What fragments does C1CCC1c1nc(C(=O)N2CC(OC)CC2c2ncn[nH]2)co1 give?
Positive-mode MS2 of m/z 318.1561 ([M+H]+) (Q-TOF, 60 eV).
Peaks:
++, 5-30%: 65.0394 [C5H5+]; 68.0499 [C4H6N+]; 78.0343 [C5H4N+]; 92.0501 [C6H6N+]; 93.0578 [C6H7N+]; 94.0657 [C6H8N+]; 96.0558 [C4H6N3+]; 107.0604 [C6H7N2+]; 118.0530 [C7H6N2+]; 133.0641; 134.0717 [C7H8N3+]; 148.0877; 160.0745; 175.0983; 177.0663 [C9H9N2O2+]
+++, above 30% of base peak: 67.0546 [C5H7+]; 120.0559 [C6H6N3+]; 122.0241 [C6H4NO2+]; 122.0602 [C7H8NO+]; 150.0557 [C8H8NO2+]
